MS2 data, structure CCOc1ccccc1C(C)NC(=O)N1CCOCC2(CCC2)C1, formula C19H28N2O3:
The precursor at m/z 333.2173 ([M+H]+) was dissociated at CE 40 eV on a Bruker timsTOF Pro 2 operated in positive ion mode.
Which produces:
dominant, > 30 %: 105.0702 [C8H9+] 121.0652 [C8H9O+] 149.0966 [C10H13O+] | intermediate, 5–30 %: 77.0388 [C6H5+] 79.0547 [C6H7+] 81.0701 [C6H9+] 91.0545 [C7H7+] 93.0701 [C7H9+] 103.0546 [C8H7+] 107.0495 [C7H7O+] 142.1231 [C8H16NO+] | minor, ≤ 5 %: 88.0395 [C3H6NO2+]
Collision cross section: 180.3
